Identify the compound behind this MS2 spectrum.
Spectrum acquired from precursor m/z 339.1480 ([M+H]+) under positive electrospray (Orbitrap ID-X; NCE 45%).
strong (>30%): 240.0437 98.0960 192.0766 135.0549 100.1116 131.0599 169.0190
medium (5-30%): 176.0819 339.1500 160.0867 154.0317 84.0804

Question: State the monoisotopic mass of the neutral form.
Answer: 338.1413
Question: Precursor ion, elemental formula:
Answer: C15H23N4O3S+
Question: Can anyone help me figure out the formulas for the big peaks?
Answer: 240.0437 C9H10N3O3S+; 100.1116 C6H14N+; 98.0960 C6H12N+
Question: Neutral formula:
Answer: C15H22N4O3S
Question: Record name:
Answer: 1-{[2,5-dimethyl-4-(5-methyl-1,3,4-oxadiazol-2-yl)-1H-pyrrol-3-yl]sulfonyl}-3-methylpiperidine
Question: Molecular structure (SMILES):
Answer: Cc1nnc(-c2c(C)[nH]c(C)c2S(=O)(=O)N2CCCC(C)C2)o1
